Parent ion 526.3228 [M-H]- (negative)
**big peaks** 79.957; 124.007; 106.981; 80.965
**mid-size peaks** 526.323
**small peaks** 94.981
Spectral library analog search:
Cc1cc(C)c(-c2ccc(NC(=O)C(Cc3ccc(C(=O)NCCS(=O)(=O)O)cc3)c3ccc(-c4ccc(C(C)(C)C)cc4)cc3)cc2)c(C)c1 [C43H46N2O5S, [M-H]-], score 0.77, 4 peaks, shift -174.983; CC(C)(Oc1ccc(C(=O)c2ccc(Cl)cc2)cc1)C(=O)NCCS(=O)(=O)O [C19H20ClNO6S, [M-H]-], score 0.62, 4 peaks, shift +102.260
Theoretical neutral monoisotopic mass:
527.3281
Suggest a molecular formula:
C28H49NO6S
Elemental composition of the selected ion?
C28H48NO6S-
Note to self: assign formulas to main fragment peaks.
124.007 C2H6NO3S-; 106.981 C2H3O3S-; 94.981 CH3O3S-; 80.965 HO3S-; 79.957 O3S-
Please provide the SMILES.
OC1C(CC)C2CC(O)CCC2(C)C2CCC3(C)C(C(C)CCC(=O)NCCS(=O)(=O)O)CCC3C12
What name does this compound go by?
Tauro-Obeticholic acid
Instrument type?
Orbitrap ID-X
Which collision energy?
75% (normalized)
